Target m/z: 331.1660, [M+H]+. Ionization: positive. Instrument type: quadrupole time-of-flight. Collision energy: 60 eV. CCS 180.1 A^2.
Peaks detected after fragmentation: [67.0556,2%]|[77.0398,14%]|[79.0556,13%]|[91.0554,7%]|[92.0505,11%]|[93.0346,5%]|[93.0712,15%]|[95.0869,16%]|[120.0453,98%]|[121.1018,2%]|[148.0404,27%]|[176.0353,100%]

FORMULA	C18H22N2O4
GROUPS	amide; benzene ring
NAME	3-methyl-N-{6-oxaspiro[4.5]decan-9-yl}-2-oxo-2,3-dihydro-1,3-benzoxazole-7-carboxamide
SMILES	Cn1c(=O)oc2c(C(=O)NC3CCOC4(CCCC4)C3)cccc21
